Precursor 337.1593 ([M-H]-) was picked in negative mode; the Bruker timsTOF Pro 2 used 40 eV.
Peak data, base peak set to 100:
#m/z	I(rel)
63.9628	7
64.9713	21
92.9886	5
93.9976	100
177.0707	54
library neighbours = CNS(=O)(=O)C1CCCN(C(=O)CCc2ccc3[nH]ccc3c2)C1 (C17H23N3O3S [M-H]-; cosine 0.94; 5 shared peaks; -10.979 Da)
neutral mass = 338.1664
formula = C17H26N2O3S
fragments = 93.9976 CH4NO2S-; 92.9886 CH3NO2S-; 64.9713 HO2S-; 63.9628 O2S-
smiles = CNS(=O)(=O)C1CCCN(C(=O)CCc2ccc(C)cc2C)C1
